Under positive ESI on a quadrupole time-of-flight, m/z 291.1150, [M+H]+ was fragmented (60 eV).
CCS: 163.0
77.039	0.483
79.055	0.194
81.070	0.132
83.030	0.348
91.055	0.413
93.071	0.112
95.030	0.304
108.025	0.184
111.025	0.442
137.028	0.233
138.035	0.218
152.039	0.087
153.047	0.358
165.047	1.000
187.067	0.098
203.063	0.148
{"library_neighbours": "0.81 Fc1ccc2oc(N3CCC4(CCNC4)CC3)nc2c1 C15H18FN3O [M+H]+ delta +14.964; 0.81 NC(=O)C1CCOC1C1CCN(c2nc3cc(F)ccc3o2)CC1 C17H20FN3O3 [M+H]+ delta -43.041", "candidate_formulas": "C15H15FN2O3 (+3.6 ppm), C11H19F4O2P (+6.4 ppm), C8H18N8S2 (-6.4 ppm), C18H14N2O2 (+7.6 ppm); 40 CHNOPSFCl formulas within 10 ppm", "formula": "C15H15FN2O3", "fragments": "165.047 C8H6FN2O+, 153.047 C7H6FN2O+, 137.028 C7H4FNO+", "smiles": "O=C(O)C12CCCC1CN(c1nc3cc(F)ccc3o1)C2"}
